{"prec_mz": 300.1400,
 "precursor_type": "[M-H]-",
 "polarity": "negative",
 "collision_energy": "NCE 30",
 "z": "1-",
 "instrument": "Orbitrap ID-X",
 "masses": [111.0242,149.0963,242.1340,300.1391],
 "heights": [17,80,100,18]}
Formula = C18H20FNO2
Precursor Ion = C18H19FNO2-
Fragments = 242.1340 C16H17FN-; 149.0963 C10H13O-
Smiles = CC(C)(C)c1ccc(COC(=O)Nc2ccc(F)cc2)cc1
